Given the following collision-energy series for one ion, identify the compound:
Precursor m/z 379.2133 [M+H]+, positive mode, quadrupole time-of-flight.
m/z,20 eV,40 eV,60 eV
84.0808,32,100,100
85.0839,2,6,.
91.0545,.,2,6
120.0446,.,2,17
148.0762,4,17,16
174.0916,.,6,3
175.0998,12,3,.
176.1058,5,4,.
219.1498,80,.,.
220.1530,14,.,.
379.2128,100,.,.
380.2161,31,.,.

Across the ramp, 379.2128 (C22H27N4O2+) is the base peak at the low end and 84.0808 (C5H10N+) at the high end.
1. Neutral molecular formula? C22H26N4O2
2. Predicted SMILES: CCN1CC(CN(C)Cc2nc(Cc3ccccc3)no2)Oc2ccccc21
